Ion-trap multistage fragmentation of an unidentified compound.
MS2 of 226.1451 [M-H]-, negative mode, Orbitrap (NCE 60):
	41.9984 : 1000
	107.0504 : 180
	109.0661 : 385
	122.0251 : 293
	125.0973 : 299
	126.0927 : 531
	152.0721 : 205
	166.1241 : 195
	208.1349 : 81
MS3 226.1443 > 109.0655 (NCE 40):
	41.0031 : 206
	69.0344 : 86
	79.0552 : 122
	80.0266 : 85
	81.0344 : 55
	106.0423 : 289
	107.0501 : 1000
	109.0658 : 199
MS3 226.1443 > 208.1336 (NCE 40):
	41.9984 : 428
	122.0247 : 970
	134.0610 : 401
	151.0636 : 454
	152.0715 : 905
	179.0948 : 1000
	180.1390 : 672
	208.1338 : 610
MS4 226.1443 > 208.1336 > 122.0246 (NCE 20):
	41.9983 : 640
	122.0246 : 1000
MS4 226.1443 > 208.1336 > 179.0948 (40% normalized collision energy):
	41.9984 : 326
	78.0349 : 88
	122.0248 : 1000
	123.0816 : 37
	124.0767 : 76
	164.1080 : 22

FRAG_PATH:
C12H20NO3- -(C5H11NO2)-> C7H9O-
C12H20NO3- -(H2O)-> C12H18NO2- -(C6H14)-> C6H4NO2-
C12H20NO3- -(H2O)-> C12H18NO2- -(C2H5)-> C10H13NO2-
Question: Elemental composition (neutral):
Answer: C12H21NO3
Question: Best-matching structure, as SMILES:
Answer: CC(C)(C)NC(=O)CC1(C(=O)O)CCCC1
Question: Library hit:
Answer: 1-[(tert-butylcarbamoyl)methyl]cyclopentane-1-carboxylic acid
